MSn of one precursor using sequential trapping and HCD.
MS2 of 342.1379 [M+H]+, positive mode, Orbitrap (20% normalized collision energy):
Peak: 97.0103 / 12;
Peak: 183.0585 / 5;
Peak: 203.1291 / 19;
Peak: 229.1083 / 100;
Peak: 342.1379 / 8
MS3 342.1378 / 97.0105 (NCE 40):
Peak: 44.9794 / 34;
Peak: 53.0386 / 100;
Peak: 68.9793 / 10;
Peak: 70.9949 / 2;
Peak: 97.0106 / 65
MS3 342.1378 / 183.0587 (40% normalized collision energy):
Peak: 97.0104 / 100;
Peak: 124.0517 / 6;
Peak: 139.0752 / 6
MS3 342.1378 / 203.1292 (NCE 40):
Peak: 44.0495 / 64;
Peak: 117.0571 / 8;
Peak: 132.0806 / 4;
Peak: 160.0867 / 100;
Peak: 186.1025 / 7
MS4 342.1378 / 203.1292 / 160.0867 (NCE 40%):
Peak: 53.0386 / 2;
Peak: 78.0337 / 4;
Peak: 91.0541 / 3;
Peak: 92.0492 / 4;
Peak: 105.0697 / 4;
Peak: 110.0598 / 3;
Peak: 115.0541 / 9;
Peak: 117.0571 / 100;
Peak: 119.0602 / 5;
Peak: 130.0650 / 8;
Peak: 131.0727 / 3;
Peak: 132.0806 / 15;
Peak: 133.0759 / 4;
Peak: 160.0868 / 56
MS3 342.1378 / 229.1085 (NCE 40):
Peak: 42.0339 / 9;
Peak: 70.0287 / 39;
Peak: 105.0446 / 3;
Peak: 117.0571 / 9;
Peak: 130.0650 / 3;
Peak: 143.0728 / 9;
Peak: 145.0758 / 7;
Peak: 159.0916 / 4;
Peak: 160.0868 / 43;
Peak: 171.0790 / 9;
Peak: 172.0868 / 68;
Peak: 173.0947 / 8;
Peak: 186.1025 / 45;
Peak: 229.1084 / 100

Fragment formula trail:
C17H20N5OS+, minus C12H15N5O gives C5H5S+
C17H20N5OS+, minus C9H9N3 gives C8H11N2OS+
C17H20N5OS+, minus C6H5NOS gives C11H15N4+, minus C2H5N gives C9H10N3+
C17H20N5OS+, minus C5H7NS gives C12H13N4O+
1. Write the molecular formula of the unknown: C17H19N5OS
2. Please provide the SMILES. Cc1cc(-c2cccnc2)nn1CCNC(=O)NCc1cccs1
